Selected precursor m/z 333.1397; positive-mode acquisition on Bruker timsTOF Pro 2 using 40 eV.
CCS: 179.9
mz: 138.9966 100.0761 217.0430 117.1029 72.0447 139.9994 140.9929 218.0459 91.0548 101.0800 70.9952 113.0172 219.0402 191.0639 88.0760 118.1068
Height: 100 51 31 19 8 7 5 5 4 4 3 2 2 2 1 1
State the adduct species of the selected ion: [M+H]+. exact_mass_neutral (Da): 332.1307. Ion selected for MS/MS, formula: C16H21N4O2S+. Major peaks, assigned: 217.0430 C11H9N2OS+; 138.9966 C5H3N2OS+; 117.1029 C5H13N2O+; 100.0761 C5H10NO+; 91.0548 C7H7+; 72.0447 C3H6NO+. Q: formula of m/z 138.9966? C5H3N2OS+. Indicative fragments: 91.0548 = benzyl/tropylium. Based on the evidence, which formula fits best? C16H20N4O2S. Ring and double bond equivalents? 9. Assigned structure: CN(C)C(=O)CCNC(=O)Nc1nc(Cc2ccccc2)cs1.
